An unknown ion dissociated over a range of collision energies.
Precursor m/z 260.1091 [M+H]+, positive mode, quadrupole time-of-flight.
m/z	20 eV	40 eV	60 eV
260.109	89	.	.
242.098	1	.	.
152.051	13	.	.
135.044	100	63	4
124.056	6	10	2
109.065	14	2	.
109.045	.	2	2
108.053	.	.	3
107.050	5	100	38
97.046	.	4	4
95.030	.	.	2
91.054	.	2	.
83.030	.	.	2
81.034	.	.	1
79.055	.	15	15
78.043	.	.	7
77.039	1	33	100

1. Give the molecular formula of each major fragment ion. 152.051 C8H7FNO+; 135.044 C8H7O2+; 107.050 C7H7O+
2. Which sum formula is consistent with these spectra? C15H14FNO2
3. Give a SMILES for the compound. Fc1cc(NC(=O)c2cc(C)cc(O)c2)ccc1C
